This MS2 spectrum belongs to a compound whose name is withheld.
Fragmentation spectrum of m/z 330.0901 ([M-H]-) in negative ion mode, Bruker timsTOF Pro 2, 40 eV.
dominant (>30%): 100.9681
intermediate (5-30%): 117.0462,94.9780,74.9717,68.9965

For [M-H]- the neutral molecule weighs 330.0901 + 1.0073 = 331.0974.
My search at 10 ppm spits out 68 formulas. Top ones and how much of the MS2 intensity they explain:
C11H17F4N3O2S -1.2 ppm, 94%
C14H16F3N3OS +2.3 ppm, 100%
C12H21F3NO2PS -2.7 ppm, 100%
C13H21ClF3NOS -3.2 ppm, 100%
Rather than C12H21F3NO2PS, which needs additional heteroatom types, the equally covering C14H16F3N3OS is selected (+2.3 ppm, RDBE 7).
Given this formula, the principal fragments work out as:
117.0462 C7H5N2-, loss of C7H10F3NOS
100.9681 CF3S-, loss of C13H15N3O
94.9780 C2HF2S-, loss of C12H14FN3O
74.9717 C2FS-, loss of C12H15F2N3O
68.9965 CF3-, loss of C13H15N3OS
Putative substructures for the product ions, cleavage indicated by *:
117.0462 *c1nc2ccccc2n1*
100.9681 *SC(F)(F)F
68.9965 *C(F)(F)F
The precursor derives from N-{[1-(propan-2-yl)-1H-1,3-benzodiazol-2-yl]methyl}-2-[(trifluoromethyl)sulfanyl]acetamide (C14H16F3N3OS), SMILES FC(F)(F)SCC(=O)NCc1nc2ccccc2n1C(C)C.
